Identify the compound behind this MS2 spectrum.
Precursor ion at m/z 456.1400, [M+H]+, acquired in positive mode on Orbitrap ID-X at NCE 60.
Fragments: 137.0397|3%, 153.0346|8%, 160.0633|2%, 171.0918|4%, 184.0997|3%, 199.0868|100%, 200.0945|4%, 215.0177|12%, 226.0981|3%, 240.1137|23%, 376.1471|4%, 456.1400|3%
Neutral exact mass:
455.1315
Formula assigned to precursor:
C23H23FN3O4S+
Which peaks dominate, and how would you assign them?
240.1137 C14H14N3O+, 215.0177 C9H8FO3S+, 199.0868 C12H11N2O+
Suggest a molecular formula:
C23H22FN3O4S
Rings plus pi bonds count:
14
Which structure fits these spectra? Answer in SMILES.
Cc1c(C(=O)N2CCOc3ccc(-c4ccc(N)nc4)cc3C2)ccc(S(C)(=O)=O)c1F
